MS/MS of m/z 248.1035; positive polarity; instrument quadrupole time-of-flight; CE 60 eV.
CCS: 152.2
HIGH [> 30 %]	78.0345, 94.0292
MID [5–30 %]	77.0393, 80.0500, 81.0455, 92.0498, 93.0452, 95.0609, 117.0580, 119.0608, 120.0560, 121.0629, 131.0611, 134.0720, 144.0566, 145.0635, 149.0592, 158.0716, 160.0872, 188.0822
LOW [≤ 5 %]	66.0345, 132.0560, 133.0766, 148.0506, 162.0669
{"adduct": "[M+H]+", "formula": "C12H13N3O3", "smiles": "COC(=O)C1CCn2c(nnc2-c2ccoc2)C1"}
